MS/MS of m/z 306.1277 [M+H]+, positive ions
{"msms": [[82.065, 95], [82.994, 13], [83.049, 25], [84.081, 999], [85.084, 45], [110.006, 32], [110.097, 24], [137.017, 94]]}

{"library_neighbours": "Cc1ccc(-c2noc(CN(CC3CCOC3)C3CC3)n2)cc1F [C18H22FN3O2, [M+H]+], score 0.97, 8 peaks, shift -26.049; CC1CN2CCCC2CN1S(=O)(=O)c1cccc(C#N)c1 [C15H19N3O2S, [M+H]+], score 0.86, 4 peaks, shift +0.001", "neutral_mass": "305.1198", "formula": "C15H19N3O2S", "fragments": "137.017 C6H5N2S+, 84.081 C5H10N+, 82.065 C5H8N+", "name": "N-[(oxolan-3-yl)methyl]-N-{[3-(thiophen-3-yl)-1,2,4-oxadiazol-5-yl]methyl}cyclopropanamine", "smiles": "o1nc(-c2ccsc2)nc1CN(CC1CCOC1)C1CC1", "instrument": "Bruker timsTOF Pro 2", "collision_energy": "60 eV", "ccs": "170.8"}
